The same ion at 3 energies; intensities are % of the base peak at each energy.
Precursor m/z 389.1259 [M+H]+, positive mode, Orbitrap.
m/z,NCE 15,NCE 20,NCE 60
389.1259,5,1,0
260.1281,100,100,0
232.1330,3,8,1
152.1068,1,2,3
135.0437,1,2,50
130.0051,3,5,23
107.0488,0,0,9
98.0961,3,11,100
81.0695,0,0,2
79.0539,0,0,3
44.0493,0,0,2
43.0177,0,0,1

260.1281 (C15H18NO3+) is most intense at low collision energy but is overtaken by 98.0961 (C6H12N+) at high collision energy.
Assign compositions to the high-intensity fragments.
260.1281 C15H18NO3+; 135.0437 C8H7O2+; 130.0051 C5H5ClNO+; 98.0961 C6H12N+
Which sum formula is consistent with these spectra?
C20H21ClN2O4
Any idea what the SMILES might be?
O=C(C1COc2ccccc2O1)N1CCC(COc2ccncc2Cl)CC1
